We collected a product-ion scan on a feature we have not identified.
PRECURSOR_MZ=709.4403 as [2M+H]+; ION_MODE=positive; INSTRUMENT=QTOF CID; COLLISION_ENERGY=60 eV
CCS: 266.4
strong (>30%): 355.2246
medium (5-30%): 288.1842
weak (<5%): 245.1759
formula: C19H26N6O
smiles: CCc1nnc(N2CC3CCCC3(c3nnc(C4CC4)o3)C2)nc1CC
